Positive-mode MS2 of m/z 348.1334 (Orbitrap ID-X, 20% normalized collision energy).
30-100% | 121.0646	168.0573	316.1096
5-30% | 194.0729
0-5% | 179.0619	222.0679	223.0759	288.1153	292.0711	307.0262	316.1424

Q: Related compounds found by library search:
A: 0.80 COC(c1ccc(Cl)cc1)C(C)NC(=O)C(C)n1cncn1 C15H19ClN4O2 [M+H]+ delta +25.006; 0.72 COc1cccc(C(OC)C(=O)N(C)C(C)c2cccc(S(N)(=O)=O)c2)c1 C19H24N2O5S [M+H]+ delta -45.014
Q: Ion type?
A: [M+Na]+
Q: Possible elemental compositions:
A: C17H24ClNO3 (-0.9 ppm), C15H20FN3O4 (+1.2 ppm), C13H22F3N3OS (+1.9 ppm), C10H21ClFN7O2 (+3.8 ppm); 19 CHNOPSFCl formulas within 5 ppm
Q: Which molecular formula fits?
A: C17H24ClNO3
Q: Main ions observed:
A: 222.0679 C12H13ClNO+, 194.0729 C11H13ClN+, 168.0573 C9H11ClN+, 121.0646 C8H9O+
